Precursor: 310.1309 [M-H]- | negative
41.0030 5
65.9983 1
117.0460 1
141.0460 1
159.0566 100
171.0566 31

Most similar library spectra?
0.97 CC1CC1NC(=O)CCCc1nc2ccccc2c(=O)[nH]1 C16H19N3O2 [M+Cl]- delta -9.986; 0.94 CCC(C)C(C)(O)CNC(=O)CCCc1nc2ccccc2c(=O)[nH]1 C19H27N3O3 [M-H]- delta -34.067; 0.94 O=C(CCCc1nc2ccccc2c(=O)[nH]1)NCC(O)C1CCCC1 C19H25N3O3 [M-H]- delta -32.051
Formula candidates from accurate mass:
C16H17N5O2 (-0.2 ppm), C12H22FNO7 (+0.5 ppm), C15H21NO6 (+4.1 ppm); 14 CHNOPSFCl formulas within 5 ppm
What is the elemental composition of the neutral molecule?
C16H17N5O2
Groups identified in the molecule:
amide; benzene ring; pyrazole; pyrimidine
Propose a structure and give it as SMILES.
Cn1cc(NC(=O)CCCc2nc(=O)c3ccccc3[nH]2)cn1
Instrument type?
Orbitrap ID-X
CE:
NCE 60%
